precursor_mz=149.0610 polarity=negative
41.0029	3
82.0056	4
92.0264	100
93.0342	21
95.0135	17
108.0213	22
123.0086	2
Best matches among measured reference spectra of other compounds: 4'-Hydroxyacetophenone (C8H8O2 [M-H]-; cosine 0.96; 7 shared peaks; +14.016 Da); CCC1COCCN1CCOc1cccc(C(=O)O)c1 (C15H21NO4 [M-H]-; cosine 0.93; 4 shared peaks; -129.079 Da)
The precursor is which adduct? [M-H]-
Empirical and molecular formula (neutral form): C9H10O2
Formula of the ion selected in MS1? C9H9O2-
Assigned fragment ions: 93.0342 C6H5O-, 92.0264 C6H4O-
Precursor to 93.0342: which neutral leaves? C3H4O
What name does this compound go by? 4'-Hydroxypropiophenone
Which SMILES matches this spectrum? C(=O)(CC)c1ccc(O)cc1
Which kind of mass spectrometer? Orbitrap ID-X
Energy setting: NCE 60%
